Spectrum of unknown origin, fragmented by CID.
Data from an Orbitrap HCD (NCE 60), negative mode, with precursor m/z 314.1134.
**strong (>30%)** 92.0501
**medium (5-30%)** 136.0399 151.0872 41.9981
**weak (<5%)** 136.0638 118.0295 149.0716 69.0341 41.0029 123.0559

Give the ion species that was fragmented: [M-H]-. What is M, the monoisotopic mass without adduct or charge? 315.1219. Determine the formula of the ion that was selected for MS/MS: C16H16N3O4-. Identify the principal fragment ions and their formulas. 151.0872 C8H11N2O-; 136.0399 C7H6NO2-; 92.0501 C6H6N-. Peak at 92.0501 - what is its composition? C6H6N-. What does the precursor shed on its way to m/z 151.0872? C8H5NO3. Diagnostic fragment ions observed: 41.9981 = cyanate. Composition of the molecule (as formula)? C16H17N3O4. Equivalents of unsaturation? 10. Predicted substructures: carboxylic acid; amide; benzene ring. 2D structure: CCc1n[nH]c(=O)c(C(=O)Nc2ccc(C(=O)O)cc2)c1CC.
